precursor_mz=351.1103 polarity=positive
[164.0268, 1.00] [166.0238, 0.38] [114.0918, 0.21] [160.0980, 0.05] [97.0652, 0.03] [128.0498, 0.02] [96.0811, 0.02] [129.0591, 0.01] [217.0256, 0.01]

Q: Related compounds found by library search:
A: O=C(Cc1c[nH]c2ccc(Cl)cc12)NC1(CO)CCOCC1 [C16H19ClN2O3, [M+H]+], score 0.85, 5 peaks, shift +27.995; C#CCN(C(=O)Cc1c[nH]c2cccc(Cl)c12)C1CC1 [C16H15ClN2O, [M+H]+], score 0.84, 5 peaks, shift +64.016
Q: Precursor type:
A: [M+H]+
Q: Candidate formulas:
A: C17H19ClN2O4 (-0.9 ppm), C12H16F2N4O6 (-2.2 ppm), C10H16ClFN8O3 (+3.5 ppm), C13H23ClN4OS2 (+8.1 ppm); 110 CHNOPSFCl formulas within 10 ppm
Q: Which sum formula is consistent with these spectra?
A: C17H19ClN2O4
Q: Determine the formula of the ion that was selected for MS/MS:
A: C17H20ClN2O4+
Q: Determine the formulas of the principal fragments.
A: 164.0268 C9H7ClN+; 160.0980 C7H14NO3+; 114.0918 C6H12NO+
Q: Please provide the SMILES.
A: O=C(Cc1c[nH]c2ccc(Cl)cc12)NC(C(=O)O)C1CCCOC1
Q: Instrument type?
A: Bruker timsTOF Pro 2
Q: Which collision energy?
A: 40 eV
Q: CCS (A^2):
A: 176.4
